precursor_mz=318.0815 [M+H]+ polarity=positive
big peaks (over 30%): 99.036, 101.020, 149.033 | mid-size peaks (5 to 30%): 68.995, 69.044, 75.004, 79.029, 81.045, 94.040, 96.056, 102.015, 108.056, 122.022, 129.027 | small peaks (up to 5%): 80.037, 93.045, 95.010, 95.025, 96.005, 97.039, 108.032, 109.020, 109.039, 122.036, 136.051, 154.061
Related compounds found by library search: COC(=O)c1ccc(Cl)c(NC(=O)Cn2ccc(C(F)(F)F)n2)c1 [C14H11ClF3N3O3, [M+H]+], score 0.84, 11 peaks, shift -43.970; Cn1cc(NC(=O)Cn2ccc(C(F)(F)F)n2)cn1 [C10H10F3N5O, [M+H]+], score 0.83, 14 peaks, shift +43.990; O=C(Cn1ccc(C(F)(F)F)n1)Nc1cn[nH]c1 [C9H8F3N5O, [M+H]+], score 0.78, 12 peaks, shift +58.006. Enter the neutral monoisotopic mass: 317.0736. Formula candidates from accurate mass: C11H10F3N5O3 (+2.0 ppm), C10H15ClF3N3O3 (-3.7 ppm), C10H20FNO5S2 (-7.8 ppm); 56 CHNOPSFCl formulas within 10 ppm. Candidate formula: C11H10F3N5O3. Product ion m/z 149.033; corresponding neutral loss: C6H7N3O3. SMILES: O=C(O)Cn1cc(NC(=O)Cn2ccc(C(F)(F)F)n2)cn1. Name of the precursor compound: 2-(4-{2-[3-(trifluoromethyl)-1H-pyrazol-1-yl]acetamido}-1H-pyrazol-1-yl)acetic acid. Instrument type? Bruker timsTOF Pro 2. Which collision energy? 60 eV. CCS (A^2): 171.8.
